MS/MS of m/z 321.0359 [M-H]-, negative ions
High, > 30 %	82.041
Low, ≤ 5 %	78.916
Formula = C13H15BrN4O
Fragments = 82.041 C3H4N3-
Rdbe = 8
Smiles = Cc1cc(Br)cc(C(=O)NCCn2cnnc2C)c1
Instrument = Bruker timsTOF Pro 2
Collision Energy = 40 eV
Ccs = 171.8
